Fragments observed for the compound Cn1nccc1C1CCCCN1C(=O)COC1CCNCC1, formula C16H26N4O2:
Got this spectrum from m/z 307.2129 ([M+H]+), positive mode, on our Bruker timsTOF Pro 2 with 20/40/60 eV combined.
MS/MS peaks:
307.214,1.00(C16H27N4O2+) 224.140,0.86(C11H18N3O2+)
84.081,0.46(C5H10N+) 149.108,0.15(C9H13N2+)
83.061,0.07(C4H7N2+) 142.087,0.05(C7H12NO2+)
95.061,0.04(C5H7N2+)
CCS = 172.9
